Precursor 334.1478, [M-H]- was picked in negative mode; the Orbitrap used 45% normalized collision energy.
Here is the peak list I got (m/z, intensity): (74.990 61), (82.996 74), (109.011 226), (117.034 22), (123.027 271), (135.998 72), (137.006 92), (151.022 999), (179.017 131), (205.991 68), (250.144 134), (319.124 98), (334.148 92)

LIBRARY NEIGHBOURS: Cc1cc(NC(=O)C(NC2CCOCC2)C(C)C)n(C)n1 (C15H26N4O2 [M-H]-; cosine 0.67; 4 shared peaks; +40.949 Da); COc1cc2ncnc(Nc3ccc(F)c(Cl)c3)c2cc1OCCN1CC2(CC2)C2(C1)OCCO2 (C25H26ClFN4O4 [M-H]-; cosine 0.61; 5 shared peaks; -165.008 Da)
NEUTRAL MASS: 335.1555
FORMULA: C18H25NO3S
NEUTRAL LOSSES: CH3 (a methyl radical) to 319.124
SMILES: C(C)(=O)C1=C(O)C(=O)N(CC(CC)CCCC)C1c1cccs1
